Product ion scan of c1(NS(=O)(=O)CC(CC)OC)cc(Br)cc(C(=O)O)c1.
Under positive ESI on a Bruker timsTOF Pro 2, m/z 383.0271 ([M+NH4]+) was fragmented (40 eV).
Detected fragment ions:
Major (30-100%): 197.956 169.960
Moderate (5-30%): 96.996 215.966 137.048
Minor (0-5%): 90.035 142.950
